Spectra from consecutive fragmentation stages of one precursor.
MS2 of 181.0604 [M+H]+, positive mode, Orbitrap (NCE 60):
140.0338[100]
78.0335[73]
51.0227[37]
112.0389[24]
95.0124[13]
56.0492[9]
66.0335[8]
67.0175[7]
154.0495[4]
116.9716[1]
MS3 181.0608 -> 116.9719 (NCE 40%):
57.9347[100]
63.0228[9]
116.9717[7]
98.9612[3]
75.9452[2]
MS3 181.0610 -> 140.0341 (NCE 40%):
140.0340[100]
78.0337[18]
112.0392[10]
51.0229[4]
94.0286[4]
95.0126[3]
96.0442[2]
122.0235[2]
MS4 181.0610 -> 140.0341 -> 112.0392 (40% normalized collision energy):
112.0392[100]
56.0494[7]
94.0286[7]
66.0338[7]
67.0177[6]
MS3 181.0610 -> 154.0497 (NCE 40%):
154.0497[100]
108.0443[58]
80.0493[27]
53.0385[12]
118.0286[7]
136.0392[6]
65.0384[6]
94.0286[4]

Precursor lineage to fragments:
C8H9N2O3+ -(C2H3N)-> C6H6NO3+ -(CO)-> C5H6NO2+
C8H9N2O3+ -(CHN)-> C7H8NO3+
- Molecular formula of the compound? C8H8N2O3
- Suggested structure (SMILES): CNC(=O)c1ccc(C(=O)O)cn1
